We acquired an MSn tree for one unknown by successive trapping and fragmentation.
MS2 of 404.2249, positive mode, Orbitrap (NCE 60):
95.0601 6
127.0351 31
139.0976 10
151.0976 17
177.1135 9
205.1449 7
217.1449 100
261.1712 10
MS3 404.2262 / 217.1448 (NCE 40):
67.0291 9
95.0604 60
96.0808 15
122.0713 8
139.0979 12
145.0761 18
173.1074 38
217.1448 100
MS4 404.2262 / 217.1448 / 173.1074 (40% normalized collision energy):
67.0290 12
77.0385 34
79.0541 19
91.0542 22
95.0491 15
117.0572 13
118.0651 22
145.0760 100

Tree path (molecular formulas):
C21H28F2N5O+, minus C9H11F2NO gives C12H17N4+, minus CH4N2 gives C11H13N2+
{"adduct": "[M+H]+", "formula": "C21H27F2N5O", "smiles": "CCNc1cc(N2CCCC(CCC(=O)NCc3cc(F)cc(F)c3)C2)ncn1"}
